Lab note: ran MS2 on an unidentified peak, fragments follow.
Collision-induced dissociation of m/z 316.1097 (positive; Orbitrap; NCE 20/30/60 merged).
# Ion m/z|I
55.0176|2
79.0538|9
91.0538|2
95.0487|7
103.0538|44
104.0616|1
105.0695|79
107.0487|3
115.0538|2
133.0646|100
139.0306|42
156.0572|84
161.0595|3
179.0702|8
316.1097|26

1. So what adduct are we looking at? [M+H]+
2. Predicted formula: C18H18ClNO2
3. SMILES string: O=C(NCCc1cccc(Cl)c1)C1COc2ccccc2C1
